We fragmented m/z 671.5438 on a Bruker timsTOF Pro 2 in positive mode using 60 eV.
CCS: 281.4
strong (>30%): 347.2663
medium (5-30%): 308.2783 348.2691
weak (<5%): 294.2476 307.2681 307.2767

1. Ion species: [2M+Na]+
2. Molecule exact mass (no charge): 324.2777
3. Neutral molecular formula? C19H36N2O2
4. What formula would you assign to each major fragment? 347.2663 C19H36N2NaO2+, 307.2767 C19H35N2O+
5. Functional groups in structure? amide, alcohol, tertiary amine, piperidine
6. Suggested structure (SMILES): CC(C(=O)N(CC(O)CC(C)(C)C)C1CCN(C)CC1)C1CC1
7. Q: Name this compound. 2-cyclopropyl-N-(2-hydroxy-4,4-dimethylpentyl)-N-(1-methylpiperidin-4-yl)propanamide
